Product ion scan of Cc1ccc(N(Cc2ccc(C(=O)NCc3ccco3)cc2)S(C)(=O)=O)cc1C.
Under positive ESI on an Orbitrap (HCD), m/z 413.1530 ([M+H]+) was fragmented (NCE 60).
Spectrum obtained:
81.0332 100
209.1200 34
236.1072 32
207.1043 17
53.0384 13
208.1121 9
118.0411 6
241.1098 5
132.0806 4
193.0886 2
239.0939 2
